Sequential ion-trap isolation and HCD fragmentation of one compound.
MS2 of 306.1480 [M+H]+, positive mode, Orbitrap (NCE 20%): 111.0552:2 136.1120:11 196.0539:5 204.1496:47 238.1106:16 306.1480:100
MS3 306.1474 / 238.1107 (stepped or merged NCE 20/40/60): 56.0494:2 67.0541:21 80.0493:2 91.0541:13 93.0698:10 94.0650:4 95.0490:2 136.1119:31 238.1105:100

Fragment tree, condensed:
C15H21ClN5+, minus C3H4N2 gives C12H17ClN3+
{"formula": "C15H20ClN5", "smiles": "Clc1cnn(C2CC3CCC(C2)N3CCn2cccn2)c1"}
